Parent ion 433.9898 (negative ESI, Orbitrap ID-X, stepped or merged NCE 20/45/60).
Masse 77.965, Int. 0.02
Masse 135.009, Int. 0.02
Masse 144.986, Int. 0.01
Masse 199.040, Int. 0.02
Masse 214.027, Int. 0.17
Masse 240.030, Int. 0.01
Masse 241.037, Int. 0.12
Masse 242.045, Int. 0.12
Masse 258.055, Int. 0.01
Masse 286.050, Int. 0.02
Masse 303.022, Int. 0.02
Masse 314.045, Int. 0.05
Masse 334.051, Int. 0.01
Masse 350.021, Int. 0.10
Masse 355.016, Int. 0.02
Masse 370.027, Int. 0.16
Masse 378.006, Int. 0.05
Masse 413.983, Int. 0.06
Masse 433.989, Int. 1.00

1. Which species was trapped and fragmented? [M-H]-
2. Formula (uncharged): C19H11ClFNO6S
3. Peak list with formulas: 413.983 C19H9ClNO6S-, 378.006 C19H8NO6S-
4. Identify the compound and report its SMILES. O=c1c2c(O)cccc2oc2cc(NS(=O)(=O)c3cccc(Cl)c3F)cc(O)c12
5. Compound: PGAM1-IN-1
